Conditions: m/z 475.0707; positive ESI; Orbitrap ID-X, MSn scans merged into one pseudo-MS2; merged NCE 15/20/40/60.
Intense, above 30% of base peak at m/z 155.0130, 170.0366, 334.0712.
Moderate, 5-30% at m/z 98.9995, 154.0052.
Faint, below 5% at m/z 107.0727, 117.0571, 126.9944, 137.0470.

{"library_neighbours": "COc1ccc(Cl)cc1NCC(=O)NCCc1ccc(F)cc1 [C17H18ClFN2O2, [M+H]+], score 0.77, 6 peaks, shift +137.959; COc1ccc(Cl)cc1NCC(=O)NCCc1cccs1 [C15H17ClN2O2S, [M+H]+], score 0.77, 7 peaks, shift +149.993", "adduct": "[M+H]+", "formula": "C22H19ClN2O6S", "precursor_ion": "C22H20ClN2O6S+", "fragments": "170.0366 C8H9ClNO+, 154.0052 C7H5ClNO+, 98.9995 C5H4Cl+", "groups": "amide, methoxy, aniline nitrogen, sulfonamide, benzene ring, aryl chloride", "smiles": "COc1ccc(Cl)cc1N(CC(=O)Nc1ccc2c(c1)OCO2)S(=O)(=O)c1ccccc1"}
